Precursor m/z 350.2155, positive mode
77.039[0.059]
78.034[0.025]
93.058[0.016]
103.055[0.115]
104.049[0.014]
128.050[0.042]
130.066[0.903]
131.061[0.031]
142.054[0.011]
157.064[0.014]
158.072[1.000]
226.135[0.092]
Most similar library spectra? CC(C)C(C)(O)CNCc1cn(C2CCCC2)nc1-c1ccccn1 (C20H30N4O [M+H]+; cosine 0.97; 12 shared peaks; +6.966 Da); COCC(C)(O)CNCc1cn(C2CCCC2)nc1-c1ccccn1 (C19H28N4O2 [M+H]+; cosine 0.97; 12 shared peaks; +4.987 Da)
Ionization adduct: [M+H]+
Which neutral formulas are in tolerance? C18H25F2N5 (+1.2 ppm), C15H29F2N5S (-8.4 ppm), C18H30F3NS (+8.9 ppm); 22 CHNOPSFCl formulas within 10 ppm
Which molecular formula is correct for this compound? C18H25F2N5
Main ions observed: 226.135 C14H16N3+; 158.072 C9H8N3+; 130.066 C9H8N+
Inferred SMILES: FC(F)C(CCN)NCc1cn(C2CCCC2)nc1-c1ccccn1
MS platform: Bruker timsTOF Pro 2
CE: 60 eV
CCS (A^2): 187.8
